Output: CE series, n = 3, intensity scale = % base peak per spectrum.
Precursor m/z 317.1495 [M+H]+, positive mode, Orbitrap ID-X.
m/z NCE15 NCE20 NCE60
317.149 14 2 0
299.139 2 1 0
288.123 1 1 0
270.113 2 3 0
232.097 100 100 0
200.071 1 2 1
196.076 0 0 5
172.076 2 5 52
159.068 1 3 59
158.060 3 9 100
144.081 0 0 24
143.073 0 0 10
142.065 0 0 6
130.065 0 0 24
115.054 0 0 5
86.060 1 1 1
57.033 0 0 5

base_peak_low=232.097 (C13H14NO3+); base_peak_high=158.060 (C10H8NO+)
FRAGMENTS	232.097 C13H14NO3+, 172.076 C11H10NO+, 159.068 C10H9NO+, 158.060 C10H8NO+, 144.081 C10H10N+, 130.065 C9H8N+
FORMULA	C17H20N2O4
SMILES	COC(=O)COc1ccc(NC(=O)C(C)CN)c2ccccc12
